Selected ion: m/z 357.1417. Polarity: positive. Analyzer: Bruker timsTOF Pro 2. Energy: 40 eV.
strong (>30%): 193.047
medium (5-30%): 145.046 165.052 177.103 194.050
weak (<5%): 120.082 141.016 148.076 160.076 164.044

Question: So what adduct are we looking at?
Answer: [M+H]+
Question: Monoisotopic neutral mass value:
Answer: 356.1336
Question: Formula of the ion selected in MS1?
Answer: C20H19F2N2O2+
Question: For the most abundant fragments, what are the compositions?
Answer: 193.047 C11H7F2O+, 165.052 C10H7F2+, 164.044 C10H6F2+
Question: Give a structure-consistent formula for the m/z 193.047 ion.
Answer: C11H7F2O+
Question: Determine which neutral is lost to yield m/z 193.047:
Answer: C9H12N2O
Question: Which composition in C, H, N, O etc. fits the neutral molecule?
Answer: C20H18F2N2O2
Question: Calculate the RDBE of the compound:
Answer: 12
Question: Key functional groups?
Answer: amide; aniline nitrogen; benzene ring; furan; aryl fluoride
Question: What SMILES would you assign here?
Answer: CNC(=O)c1cccc(NCc2ccc(-c3c(F)cccc3F)o2)c1C
